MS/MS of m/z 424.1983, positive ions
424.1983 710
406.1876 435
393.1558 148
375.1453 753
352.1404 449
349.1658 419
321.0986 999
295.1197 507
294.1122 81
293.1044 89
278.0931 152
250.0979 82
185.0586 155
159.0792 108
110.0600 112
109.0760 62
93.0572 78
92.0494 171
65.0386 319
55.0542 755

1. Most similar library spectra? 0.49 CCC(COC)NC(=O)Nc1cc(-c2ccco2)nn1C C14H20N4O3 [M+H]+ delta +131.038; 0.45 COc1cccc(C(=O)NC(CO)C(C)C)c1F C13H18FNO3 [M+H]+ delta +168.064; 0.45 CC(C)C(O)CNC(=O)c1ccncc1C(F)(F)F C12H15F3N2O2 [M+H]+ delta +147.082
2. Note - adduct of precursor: [M+H]+
3. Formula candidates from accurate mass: C22H25N5O4 (+0.9 ppm), C19H32ClF2N3OS (-2.9 ppm), C20H30N3O5P (-3.0 ppm), C21H30ClN3O4 (-3.5 ppm); 59 CHNOPSFCl formulas within 5 ppm
4. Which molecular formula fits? C22H25N5O4
5. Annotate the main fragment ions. 375.1453 C21H19N4O3+; 321.0986 C17H13N4O3+; 55.0542 C4H7+
6. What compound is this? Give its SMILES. CNC(=O)Nc1cc(Oc2cncc(C)c2)c(-c2ccc(OCC(C)(C)O)nc2)cn1
7. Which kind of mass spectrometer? Orbitrap ID-X, MSn scans merged into one pseudo-MS2
8. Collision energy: merged NCE 20/30/40/60
